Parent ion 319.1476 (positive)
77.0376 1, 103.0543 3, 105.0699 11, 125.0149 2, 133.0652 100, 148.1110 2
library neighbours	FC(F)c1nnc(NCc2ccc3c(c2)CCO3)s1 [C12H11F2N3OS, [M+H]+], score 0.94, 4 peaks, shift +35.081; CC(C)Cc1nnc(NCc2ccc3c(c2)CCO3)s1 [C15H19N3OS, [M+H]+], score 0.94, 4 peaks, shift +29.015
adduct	[M+H]+
formula	C17H22N2O2S
groups	amide, thioether, benzene ring, pyrrolidine
smiles	Cc1ccc(C(=O)N2CSCC2C(=O)N2CCCC2)cc1C
instrument	Bruker timsTOF Pro 2
collision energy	40 eV
ccs	250.2
